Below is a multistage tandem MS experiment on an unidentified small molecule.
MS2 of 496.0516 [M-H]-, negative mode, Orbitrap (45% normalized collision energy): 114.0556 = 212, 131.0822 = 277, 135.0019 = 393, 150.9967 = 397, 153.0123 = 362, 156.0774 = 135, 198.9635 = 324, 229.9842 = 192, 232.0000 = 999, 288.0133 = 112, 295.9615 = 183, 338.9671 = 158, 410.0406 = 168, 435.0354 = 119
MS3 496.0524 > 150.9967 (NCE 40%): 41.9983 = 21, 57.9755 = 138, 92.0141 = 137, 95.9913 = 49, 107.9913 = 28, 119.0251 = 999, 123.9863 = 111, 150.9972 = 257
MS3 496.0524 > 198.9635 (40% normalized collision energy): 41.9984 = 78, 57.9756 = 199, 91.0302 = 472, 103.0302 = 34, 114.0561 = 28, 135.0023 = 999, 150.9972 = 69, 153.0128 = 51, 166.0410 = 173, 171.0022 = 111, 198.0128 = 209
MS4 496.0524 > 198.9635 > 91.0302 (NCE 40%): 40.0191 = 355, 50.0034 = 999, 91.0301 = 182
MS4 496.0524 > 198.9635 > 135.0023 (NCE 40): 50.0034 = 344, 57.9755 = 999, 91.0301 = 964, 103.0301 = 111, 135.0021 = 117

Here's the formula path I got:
C17H18N7O5S3- -(C11H15N5O4S2)-> C6H3N2OS-
C17H18N7O5S3- -(C11H15N5O3S)-> C6H3N2O2S2- -(O2S)-> C6H3N2S-
Proposed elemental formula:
C17H19N7O5S3
Class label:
Carboxylic acids and derivatives / Amino acids, peptides, and analogues
Q: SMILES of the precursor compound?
NC(N)=NCCCC(NC(=O)c1sccc1NS(=O)(=O)c1cccc2nsnc12)C(=O)O
